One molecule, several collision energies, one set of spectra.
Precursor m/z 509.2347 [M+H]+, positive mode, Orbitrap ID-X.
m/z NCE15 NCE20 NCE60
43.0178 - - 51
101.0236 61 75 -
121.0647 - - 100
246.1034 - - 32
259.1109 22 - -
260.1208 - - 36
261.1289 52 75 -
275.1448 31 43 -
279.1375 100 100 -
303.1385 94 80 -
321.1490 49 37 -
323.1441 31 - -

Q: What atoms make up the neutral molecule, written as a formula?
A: C27H34F2O7
Q: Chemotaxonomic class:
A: Pregnane steroids
Q: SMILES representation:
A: CCCC(=O)OC1(C(=O)COC(C)=O)CCC2C3CC(F)C4=CC(=O)C=CC4(C)C3(F)C(O)CC21C
Q: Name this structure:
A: difluprednate
